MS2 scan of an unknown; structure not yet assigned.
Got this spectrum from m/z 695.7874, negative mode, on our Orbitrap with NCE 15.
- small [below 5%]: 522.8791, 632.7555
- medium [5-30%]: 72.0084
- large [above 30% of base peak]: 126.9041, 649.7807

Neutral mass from [M+HCOO]-: 695.7874 - 44.9982 = 650.7892 Da.
Elemental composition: C15H12I3NO4, -1.3 ppm, RDBE 9.
Subformula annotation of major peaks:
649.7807 C15H11I3NO4-, loss of formic acid from the adduct (CH2O2)
72.0084 C2H2NO2-, loss of C14H11I3O4
Class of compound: Amino acids, peptides, and analogues
Family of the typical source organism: Hominidae
The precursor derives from liothyronine (C15H12I3NO4), SMILES NC(Cc1cc(I)c(Oc2ccc(O)c(I)c2)c(I)c1)C(=O)O.
